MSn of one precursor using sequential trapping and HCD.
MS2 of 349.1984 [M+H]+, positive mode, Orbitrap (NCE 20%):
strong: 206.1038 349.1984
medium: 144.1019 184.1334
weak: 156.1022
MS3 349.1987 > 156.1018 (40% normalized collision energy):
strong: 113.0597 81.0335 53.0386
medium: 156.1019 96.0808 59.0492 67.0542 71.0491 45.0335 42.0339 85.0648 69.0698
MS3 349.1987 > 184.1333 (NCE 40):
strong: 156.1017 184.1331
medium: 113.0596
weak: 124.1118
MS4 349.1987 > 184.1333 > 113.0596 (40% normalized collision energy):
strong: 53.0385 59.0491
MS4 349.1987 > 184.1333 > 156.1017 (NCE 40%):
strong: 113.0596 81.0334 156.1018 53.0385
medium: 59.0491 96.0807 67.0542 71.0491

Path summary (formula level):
C16H25N6O3+ -(C8H11N5O)-> C8H14NO2+
C16H25N6O3+ -(C6H7N5O)-> C10H18NO2+ -(C4H9N)-> C6H9O2+
C16H25N6O3+ -(C6H7N5O)-> C10H18NO2+ -(C2H4)-> C8H14NO2+
1. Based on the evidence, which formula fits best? C16H24N6O3
2. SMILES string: COC(=O)C1CCN(CCCNc2nc3c(cnn3C)c(=O)[nH]2)CC1
